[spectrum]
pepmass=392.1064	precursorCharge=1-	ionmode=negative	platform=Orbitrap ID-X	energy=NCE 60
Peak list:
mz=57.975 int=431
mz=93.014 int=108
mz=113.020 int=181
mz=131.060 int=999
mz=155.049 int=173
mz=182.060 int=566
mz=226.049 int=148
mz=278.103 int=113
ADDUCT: [M-H]-
PRECURSOR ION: C21H18N3O3S-
FRAGMENTS: 226.049 C13H8NO3-; 57.975 CNS-
FORMULA: C21H19N3O3S
GROUPS: carboxylic acid; benzene ring; furan
SMILES: Cc1cc(C(=O)O)ccc1-c1ccc(C=NNC(=S)NCc2ccccc2)o1
